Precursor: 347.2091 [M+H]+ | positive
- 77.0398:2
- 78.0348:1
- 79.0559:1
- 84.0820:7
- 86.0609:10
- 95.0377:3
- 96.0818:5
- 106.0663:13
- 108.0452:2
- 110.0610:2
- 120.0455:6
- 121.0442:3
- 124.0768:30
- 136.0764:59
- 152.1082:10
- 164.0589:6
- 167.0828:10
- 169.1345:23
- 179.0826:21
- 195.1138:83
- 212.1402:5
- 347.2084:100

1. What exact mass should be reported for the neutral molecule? 346.2005
2. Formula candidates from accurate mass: C18H26N4O3 (+3.8 ppm), C12H27N8O2P (+6.8 ppm), C13H26F4N4O2 (+7.6 ppm), C15H28ClFN6 (-8.6 ppm); 28 CHNOPSFCl formulas within 10 ppm
3. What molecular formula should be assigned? C18H26N4O3
4. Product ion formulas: 195.1138 C10H15N2O2+, 179.0826 C9H11N2O2+, 169.1345 C9H17N2O+, 136.0764 C8H10NO+, 124.0768 C7H10NO+
5. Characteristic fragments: 84.0820 = tetrahydropyridinium (piperidine type)
6. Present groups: lactam; methoxy; urea; pyridine; piperidine
7. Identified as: N-[1-(3-methoxypyridin-4-yl)ethyl]-4-(2-oxopyrrolidin-1-yl)piperidine-1-carboxamide
8. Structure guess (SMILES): COc1cnccc1C(C)NC(=O)N1CCC(N2CCCC2=O)CC1
9. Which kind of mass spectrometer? Bruker timsTOF Pro 2
10. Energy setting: stepped 20/40/60 eV
11. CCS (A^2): 182.0
